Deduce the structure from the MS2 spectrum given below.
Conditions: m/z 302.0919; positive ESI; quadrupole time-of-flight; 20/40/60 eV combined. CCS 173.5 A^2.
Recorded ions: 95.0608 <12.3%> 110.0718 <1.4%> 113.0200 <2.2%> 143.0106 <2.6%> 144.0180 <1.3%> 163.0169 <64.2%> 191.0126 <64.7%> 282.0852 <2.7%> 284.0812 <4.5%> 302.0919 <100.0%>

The [M+H]+ assignment implies a neutral mass of 302.0919 - 1.0073 = 301.0846 Da.
Candidates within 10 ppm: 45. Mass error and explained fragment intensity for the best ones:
C8H9F2N9O2 -0.3 ppm, 100%
C10H12F5N3O2 -1.1 ppm, 98%
C9H13FN7O2P -2.0 ppm, 100%
C8H17FN3O6P +2.4 ppm, 100%
C13H11F4N3O +2.7 ppm, 100%
Fragment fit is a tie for C13H11F4N3O and C8H9F2N9O2. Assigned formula C13H11F4N3O (+2.7 ppm, RDBE 8).
Given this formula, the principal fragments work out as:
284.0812 C13H10F4N3+, loss of water (H2O)
191.0126 C8H3F4O+, loss of C5H9N3
163.0169 C7H3F4+, loss of C6H9N3O
95.0608 C5H7N2+, loss of C8H5F4NO
For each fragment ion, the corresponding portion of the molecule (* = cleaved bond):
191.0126 *C(=O)c1ccc(F)c(C(F)(F)F)c1
163.0169 *c1ccc(F)c(C(F)(F)F)c1
95.0608 *c1c(C)n[nH]c1C
Structure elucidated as Cc1n[nH]c(C)c1NC(=O)c1ccc(F)c(C(F)(F)F)c1; its formula is C13H11F4N3O.
